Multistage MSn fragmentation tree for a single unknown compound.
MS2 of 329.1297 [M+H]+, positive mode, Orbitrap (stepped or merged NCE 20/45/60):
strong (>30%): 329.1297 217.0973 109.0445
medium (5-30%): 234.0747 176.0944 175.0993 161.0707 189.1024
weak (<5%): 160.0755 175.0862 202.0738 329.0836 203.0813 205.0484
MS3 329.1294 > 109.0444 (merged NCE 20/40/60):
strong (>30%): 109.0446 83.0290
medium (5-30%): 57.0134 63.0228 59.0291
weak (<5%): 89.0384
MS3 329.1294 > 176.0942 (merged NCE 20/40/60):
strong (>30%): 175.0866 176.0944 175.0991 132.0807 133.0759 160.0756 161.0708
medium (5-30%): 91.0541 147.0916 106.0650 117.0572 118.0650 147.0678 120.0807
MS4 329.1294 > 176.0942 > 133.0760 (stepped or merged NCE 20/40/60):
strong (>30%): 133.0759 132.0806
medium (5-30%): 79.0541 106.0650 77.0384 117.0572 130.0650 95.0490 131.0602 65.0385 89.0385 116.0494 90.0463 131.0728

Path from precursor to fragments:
C18H18FN2O3+ -(C11H12N2O3)-> C7H6F+
C18H18FN2O3+ -(C8H6FO2)-> C10H12N2O+ -(C2H3O)-> C8H9N2+
What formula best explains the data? C18H17FN2O3. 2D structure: CN1C(=O)CCc2cc(NC(=O)COc3ccc(F)cc3)ccc21.
